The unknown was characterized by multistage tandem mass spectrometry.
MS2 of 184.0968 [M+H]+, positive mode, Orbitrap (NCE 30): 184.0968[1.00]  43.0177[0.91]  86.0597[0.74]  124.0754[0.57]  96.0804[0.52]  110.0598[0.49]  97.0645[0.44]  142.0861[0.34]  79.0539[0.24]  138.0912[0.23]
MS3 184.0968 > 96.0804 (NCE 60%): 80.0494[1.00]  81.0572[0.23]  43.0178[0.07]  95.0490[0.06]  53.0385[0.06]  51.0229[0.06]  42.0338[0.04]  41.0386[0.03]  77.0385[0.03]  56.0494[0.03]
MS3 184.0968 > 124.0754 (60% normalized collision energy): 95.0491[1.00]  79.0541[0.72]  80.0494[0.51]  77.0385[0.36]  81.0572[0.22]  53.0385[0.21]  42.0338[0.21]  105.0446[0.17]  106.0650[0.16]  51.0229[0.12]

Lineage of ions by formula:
C9H14NO3+ -(C3H4O3)-> C6H10N+
C9H14NO3+ -(C2H4O2)-> C7H10NO+
1. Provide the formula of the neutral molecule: C9H13NO3
2. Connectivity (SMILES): Cc1noc(C)c1CC(C)C(=O)O
